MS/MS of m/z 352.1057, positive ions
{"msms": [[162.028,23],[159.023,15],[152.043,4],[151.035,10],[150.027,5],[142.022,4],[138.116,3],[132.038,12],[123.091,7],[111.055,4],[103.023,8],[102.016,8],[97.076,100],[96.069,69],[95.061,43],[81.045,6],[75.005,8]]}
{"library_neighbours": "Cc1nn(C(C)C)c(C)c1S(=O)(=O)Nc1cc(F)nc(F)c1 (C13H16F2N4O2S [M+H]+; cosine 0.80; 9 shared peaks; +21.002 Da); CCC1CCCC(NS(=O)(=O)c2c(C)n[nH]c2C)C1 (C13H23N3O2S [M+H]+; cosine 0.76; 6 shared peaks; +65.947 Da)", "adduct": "[M+H]+", "candidate_formulas": "C18H9N9 (+0.9 ppm), C13H21NO8S (-1.0 ppm), C12H16F3N5O2S (+2.1 ppm), C9H24Cl2N5O3P (-2.7 ppm), C16H19Cl2N5 (-9.5 ppm); 98 CHNOPSFCl formulas within 10 ppm", "formula": "C12H16F3N5O2S", "fragments": "102.016 C4H2F2N+; 97.076 C5H9N2+; 95.061 C5H7N2+", "name": "3,5-dimethyl-1-(propan-2-yl)-N-[3-(trifluoromethyl)-1H-pyrazol-5-yl]-1H-pyrazole-4-sulfonamide", "smiles": "Cc1nn(C(C)C)c(C)c1S(=O)(=O)Nc1cc(C(F)(F)F)n[nH]1", "instrument": "Bruker timsTOF Pro 2", "collision_energy": "60 eV", "ccs": "176.2"}
